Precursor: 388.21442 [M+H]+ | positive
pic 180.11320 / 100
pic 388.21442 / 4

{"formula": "C20H26FN5O2", "precursor_ion": "C20H27FN5O2+", "fragments": "180.11320 C9H14N3O+", "rdbe": "10", "smiles": "Cc1noc(C2CCN(CC(=O)N3CCN(c4ccccc4F)CC3)CC2)n1", "instrument": "Orbitrap ID-X", "collision_energy": "30% (normalized)"}
